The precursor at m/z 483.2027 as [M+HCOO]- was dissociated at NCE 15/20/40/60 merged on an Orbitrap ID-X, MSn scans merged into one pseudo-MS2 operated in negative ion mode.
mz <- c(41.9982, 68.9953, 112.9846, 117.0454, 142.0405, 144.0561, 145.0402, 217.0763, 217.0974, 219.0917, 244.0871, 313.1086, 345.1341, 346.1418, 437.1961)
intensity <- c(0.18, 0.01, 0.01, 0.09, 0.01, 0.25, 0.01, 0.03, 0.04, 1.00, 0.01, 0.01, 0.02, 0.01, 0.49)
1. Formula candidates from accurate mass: C22H27ClN8 (-0.5 ppm), C16H28F2N6O6 (+1.5 ppm), C27H26N4O2 (-2.5 ppm), C19H28ClFN8O (-3.1 ppm), C21H39ClO3S2 (+3.6 ppm); 75 CHNOPSFCl formulas within 5 ppm
2. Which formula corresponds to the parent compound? C27H26N4O2
3. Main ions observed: 437.1961 C27H25N4O2-, 219.0917 C15H11N2-, 144.0561 C8H6N3-, 117.0454 C7H5N2-, 41.9982 CNO-
4. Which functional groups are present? amide; methoxy; benzene ring; indole; imidazole
5. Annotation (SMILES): COCCn1cc(C(=O)NC(Cc2ccccc2)c2nc3ccccc3[nH]2)c2ccccc21
